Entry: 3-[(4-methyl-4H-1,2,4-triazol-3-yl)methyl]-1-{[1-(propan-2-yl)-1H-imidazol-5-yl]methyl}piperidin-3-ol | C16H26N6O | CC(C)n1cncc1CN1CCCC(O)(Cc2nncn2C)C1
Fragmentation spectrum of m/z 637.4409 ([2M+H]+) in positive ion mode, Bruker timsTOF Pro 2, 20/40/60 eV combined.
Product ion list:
**S (above 30% of base peak)** 123.092 [C7H11N2+] / 319.225 [C16H27N6O+]
**M (5-30%)** 81.046 [C4H5N2+] / 209.141 [C10H17N4O+]
